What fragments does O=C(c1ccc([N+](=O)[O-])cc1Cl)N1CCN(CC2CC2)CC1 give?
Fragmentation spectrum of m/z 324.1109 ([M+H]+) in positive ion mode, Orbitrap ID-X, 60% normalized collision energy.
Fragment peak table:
ABUNDANT (over 30%): 55.0541
LESS ABUNDANT (5 to 30%): 125.9865 183.9796 137.9866 153.9815 207.0446 53.0384 181.0289
